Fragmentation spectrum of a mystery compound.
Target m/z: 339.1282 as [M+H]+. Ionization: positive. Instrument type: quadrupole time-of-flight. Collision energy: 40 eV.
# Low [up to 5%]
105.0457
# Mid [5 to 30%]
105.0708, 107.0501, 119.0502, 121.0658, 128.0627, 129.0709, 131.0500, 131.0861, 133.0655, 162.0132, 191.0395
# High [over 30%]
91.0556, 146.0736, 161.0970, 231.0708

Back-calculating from [M+H]+, 339.1282 - 1.0073 yields a neutral mass of 338.1209 Da.
10 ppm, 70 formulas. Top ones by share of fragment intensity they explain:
C14H21ClF2N2O3 +0.1 ppm, 100%
C12H17F3N4O4 +2.2 ppm, 100%
C18H18N4OS +2.3 ppm, 100%
C14H18N4O6 -5.1 ppm, 100%
C15H16F2N4O3 +5.6 ppm, 100%
Candidates C18H18N4OS and C14H18N4O6 explain the spectrum equally; C18H18N4OS is correct (+2.3 ppm, RDBE 12).
Fragment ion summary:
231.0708 C11H11N4S+, loss of C7H8O
191.0395 C8H7N4S+, loss of C10H12O
161.0970 C11H13O+, loss of C7H6N4S
129.0709 C10H9+, loss of C8H10N4OS
121.0658 C8H9O+, loss of C10H10N4S
119.0502 C8H7O+, loss of C10H12N4S
91.0556 C7H7+, loss of C11H12N4OS; benzyl/tropylium
Fragment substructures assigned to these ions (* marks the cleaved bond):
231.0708 *C1CCCN1c1nnc(-c2ccccn2)s1
191.0395 *CN(*)c1nnc(-c2ccccn2)s1
161.0970 *CCCC(*)c1ccc(OC)cc1
121.0658 *C(*)c1ccc(OC)cc1
Solution: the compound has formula C18H18N4OS and SMILES COc1ccc(C2CCCN2c2nnc(-c3ccccn3)s2)cc1.
